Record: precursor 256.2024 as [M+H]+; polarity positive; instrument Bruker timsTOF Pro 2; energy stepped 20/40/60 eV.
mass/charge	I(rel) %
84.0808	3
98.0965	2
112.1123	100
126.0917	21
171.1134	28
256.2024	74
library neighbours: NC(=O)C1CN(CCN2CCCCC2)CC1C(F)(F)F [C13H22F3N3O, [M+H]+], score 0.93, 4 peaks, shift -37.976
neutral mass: 255.1947
formula: C13H25N3O2
neutral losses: C5H11N (piperidine) to 171.1134
diagnostic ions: 84.0808 = tetrahydropyridinium (piperidine type)
smiles: NC(=O)C1(O)CCCN(CCN2CCCCC2)C1
